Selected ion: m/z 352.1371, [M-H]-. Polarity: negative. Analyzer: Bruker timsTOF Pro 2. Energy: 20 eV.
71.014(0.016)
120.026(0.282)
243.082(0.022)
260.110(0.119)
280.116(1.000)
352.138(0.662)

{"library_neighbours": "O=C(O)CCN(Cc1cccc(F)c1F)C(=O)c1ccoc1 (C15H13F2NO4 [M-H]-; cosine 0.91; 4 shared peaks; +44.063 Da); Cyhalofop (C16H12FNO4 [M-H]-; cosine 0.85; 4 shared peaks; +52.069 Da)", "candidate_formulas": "C18H21F2NO4 (+1.4 ppm), C14H28NO5PS (+5.1 ppm), C11H24FN7OS2 (-6.8 ppm), C16H23N3O4S (+9.8 ppm); 58 CHNOPSFCl formulas within 10 ppm", "formula": "C18H21F2NO4", "groups": "carboxylic acid; amide; benzene ring; aryl fluoride", "smiles": "C1CC2(CCO1)CC2C(=O)N(CCC(=O)O)Cc1cccc(F)c1F"}
